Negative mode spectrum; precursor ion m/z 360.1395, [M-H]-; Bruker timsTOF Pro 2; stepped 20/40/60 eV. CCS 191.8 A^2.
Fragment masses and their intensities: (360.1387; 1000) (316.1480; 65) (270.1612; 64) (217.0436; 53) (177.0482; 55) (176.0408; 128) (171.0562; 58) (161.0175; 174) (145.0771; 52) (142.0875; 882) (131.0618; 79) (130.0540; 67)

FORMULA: C18H23N3O3S
GROUPS: carboxylic acid; amide; thioether; benzene ring; imidazole
SMILES: CSCc1nc2ccccc2n1CC(=O)NC1(C(=O)O)CCCCC1
NAME: 1-(2-{2-[(methylsulfanyl)methyl]-1H-1,3-benzodiazol-1-yl}acetamido)cyclohexane-1-carboxylic acid
